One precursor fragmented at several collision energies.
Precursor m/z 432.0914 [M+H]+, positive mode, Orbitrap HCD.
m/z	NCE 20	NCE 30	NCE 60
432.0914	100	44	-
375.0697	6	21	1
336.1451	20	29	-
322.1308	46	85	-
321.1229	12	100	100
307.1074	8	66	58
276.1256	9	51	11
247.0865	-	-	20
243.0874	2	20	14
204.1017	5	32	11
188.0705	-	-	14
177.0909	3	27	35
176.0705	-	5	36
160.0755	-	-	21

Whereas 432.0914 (C20H23BrN3O3+) is the most intense fragment under gentle conditions, 321.1229 (C19H17N2O3+) prevails under harsh ones.
Fragments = 375.0697 C18H20BrN2O2+; 336.1451 C20H20N2O3+; 322.1308 C19H18N2O3+; 321.1229 C19H17N2O3+; 307.1074 C18H15N2O3+; 276.1256 C18H16N2O+; 204.1017 C12H14NO2+; 177.0909 C11H13O2+
Formula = C20H22BrN3O3
Smiles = CNC(=O)N1N=C(c2ccc(Br)cc2)c2cc(OC)c(OC)cc2CC1C
